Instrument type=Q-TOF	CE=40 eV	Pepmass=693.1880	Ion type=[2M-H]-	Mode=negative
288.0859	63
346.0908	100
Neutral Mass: 347.0981
Formula: C15H16F3NO5
Precursor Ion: C30H31F6N2O10-
Fragments: 346.0908 C15H15F3NO5-
